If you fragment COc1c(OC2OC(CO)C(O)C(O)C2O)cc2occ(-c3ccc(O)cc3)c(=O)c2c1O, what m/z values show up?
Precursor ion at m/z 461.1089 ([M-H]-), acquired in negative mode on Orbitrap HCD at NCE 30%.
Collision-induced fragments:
ABUNDANT [> 30 %]: 299.056 [C16H11O6-] | LESS ABUNDANT [5–30 %]: 283.024 [C15H7O6-], 284.033 [C15H8O6-], 298.048 [C16H10O6-]
